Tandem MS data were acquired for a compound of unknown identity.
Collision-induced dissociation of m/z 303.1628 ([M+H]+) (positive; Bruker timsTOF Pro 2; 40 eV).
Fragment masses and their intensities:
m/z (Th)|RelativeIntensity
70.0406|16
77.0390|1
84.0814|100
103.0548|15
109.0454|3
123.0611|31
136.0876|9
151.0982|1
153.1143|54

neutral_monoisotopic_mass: 302.1543. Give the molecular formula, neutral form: C16H19FN4O. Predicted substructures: amide; benzene ring; piperidine; aryl fluoride. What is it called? 3-(3-fluorophenyl)-1-[2-(1H-1,2,4-triazol-3-yl)piperidin-1-yl]propan-1-one. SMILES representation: O=C(CCc1cccc(F)c1)N1CCCCC1c1nc[nH]n1.
